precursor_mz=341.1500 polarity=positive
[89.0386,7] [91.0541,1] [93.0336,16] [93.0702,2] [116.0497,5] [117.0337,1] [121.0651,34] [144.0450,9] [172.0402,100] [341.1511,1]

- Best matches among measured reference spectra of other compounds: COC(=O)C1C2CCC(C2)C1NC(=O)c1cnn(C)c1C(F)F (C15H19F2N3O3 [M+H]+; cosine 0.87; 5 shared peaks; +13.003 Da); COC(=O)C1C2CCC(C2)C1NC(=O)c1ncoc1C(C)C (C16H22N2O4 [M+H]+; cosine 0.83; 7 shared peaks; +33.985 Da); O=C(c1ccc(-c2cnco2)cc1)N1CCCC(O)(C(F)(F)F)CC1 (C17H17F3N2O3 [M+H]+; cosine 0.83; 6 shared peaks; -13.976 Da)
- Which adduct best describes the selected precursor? [M+H]+
- Monoisotopic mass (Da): 340.1423
- Formula: C19H20N2O4
- Assign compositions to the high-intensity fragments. 172.0402 C10H6NO2+, 121.0651 C8H9O+, 93.0336 C6H5O+
- Can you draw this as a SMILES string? COC(=O)C1C2CCC(C2)C1NC(=O)c1ccc(-c2cnco2)cc1
- MS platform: Bruker timsTOF Pro 2
- Which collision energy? 40 eV
- Collision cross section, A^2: 184.7
